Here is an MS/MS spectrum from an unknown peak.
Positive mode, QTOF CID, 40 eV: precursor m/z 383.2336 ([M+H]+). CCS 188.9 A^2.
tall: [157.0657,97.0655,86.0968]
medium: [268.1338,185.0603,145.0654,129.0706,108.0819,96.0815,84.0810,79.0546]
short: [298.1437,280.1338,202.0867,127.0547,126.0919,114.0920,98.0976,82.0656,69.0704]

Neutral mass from [M+H]+: 383.2336 - 1.0073 = 382.2263 Da.
47 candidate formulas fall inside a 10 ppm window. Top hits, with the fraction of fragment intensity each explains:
C16H30N8OS 0.0 ppm, 99%
C23H30N2O3 +1.8 ppm, 100%
C16H27FN8O2 +5.8 ppm, 98%
Result: C23H30N2O3 (+1.8 ppm, RDBE 10). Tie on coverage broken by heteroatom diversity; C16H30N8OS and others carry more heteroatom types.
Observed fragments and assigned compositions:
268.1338 C17H18NO2+, loss of C6H13NO
157.0657 C11H9O+, loss of C12H22N2O2
97.0655 C6H9O+, loss of C17H22N2O2
96.0815 C6H10N+, loss of C17H21NO3
86.0968 C5H12N+, loss of C18H19NO3
Fragment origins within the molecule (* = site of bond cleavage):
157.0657 *COc1ccc2ccccc2c1
97.0655 *CC1(*)CCOCC1
86.0968 *N1CCCCC1
It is 2-(naphthalen-2-yloxy)-N-{[4-(piperidin-1-yl)oxan-4-yl]methyl}acetamide, C23H30N2O3; SMILES string O=C(COc1ccc2ccccc2c1)NCC1(N2CCCCC2)CCOCC1.
